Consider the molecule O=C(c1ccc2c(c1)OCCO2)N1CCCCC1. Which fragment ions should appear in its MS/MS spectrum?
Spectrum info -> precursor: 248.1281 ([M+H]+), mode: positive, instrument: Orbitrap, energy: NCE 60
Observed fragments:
**strong (>30%)** 69.070, 163.039
**medium (5-30%)** 41.039, 79.054, 107.013, 112.076, 153.055
**weak (<5%)** 84.081, 135.044
